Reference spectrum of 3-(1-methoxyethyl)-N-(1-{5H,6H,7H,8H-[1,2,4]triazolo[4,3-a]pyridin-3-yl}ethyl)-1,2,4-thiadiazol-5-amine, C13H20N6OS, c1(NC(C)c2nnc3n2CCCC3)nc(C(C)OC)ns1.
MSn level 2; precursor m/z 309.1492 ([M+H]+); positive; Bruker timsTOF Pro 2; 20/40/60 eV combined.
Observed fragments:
msms:
- {mass: 101.0173, height: 115, ann: "C3H5N2S+"}
- {mass: 108.0560, height: 137, ann: "C5H6N3+"}
- {mass: 109.0634, height: 88}
- {mass: 124.0873, height: 482, ann: "C6H10N3+"}
- {mass: 150.1028, height: 1000, ann: "C8H12N3+"}
- {mass: 154.0437, height: 152, ann: "C6H8N3S+"}
- {mass: 277.1233, height: 327, ann: "C12H17N6S+"}
- {mass: 309.1494, height: 444, ann: "C13H21N6OS+"}
